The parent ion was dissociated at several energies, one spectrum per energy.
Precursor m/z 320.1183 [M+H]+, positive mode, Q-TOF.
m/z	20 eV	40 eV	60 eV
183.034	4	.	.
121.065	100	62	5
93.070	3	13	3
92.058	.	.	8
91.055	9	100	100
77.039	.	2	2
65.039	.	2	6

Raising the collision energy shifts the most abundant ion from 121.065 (C8H9O+) to 91.055 (C7H7+).
1. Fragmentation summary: 121.065 C8H9O+; 93.070 C7H9+; 91.055 C7H7+
2. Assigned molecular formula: C14H17N5O2S
3. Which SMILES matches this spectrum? c1(OC)ccccc1CNC(=O)CSc1nnnn1C1CC1
4. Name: 2-[(1-cyclopropyl-1H-1,2,3,4-tetrazol-5-yl)sulfanyl]-N-[(2-methoxyphenyl)methyl]acetamide
